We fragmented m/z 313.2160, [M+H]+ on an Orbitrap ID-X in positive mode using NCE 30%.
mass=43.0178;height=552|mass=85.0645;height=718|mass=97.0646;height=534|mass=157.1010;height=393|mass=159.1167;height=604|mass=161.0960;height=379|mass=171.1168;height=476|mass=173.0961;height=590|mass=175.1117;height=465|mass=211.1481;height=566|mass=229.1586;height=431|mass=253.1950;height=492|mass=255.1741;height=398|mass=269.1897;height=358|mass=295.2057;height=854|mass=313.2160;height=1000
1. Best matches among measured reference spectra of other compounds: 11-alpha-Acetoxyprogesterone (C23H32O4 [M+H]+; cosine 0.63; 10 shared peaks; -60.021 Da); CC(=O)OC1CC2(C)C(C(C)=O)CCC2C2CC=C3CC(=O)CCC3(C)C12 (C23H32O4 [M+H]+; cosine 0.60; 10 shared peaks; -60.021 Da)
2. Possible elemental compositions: C21H28O2 (-0.7 ppm), C13H30ClFN4O (-1.6 ppm), C14H28N6S (-2.9 ppm); 10 CHNOPSFCl formulas within 5 ppm
3. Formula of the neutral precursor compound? C21H28O2
4. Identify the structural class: Steroids and steroid derivatives / Pregnane steroids
5. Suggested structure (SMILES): CC(=O)C1CCC2C3C=CC4=CC(=O)CCC4(C)C3CCC12C
6. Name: Pregna-4,6-diene-3,20-dione
